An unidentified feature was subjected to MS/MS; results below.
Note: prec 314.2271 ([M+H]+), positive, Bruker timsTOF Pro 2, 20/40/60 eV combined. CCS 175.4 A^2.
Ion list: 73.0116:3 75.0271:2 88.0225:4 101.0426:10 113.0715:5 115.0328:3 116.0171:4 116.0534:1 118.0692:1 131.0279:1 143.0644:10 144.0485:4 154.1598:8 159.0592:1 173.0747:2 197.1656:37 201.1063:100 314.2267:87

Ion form [M+H]+; neutral M computed as 314.2271 - 1.0073 = 313.2198.
Got 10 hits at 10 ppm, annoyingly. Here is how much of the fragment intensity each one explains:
C16H31N3OS +3.3 ppm, 100%
C13H29F2N3O3 +6.8 ppm, 53%
C13H27N7O2 -8.9 ppm, 25%
In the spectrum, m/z 101.0426 is attributed to C5H9S+ from C16H31N3OS, which C13H29F2N3O3 cannot reproduce.
Final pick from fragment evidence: C16H31N3OS, at +3.3 ppm, RDBE 3.
Fragment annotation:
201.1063 C9H17N2OS+, loss of C7H15N
197.1656 C11H21N2O+, loss of C5H11NS
154.1598 C10H20N+, loss of C6H12N2OS
143.0644 C6H11N2S+, loss of C10H21NO
101.0426 C5H9S+, loss of C11H23N3O
Structural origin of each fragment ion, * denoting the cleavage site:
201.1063 *CC(C)NC(=O)N1CCCSCC1
197.1656 *C(=O)NC(C)CN1CC(C)CC(C)C1
154.1598 *C(C)CN1CC(C)CC(C)C1
101.0426 *CCCSCC*
In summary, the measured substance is C1CCSCCN1C(=O)NC(C)CN1CC(C)CC(C)C1, of composition C16H31N3OS.
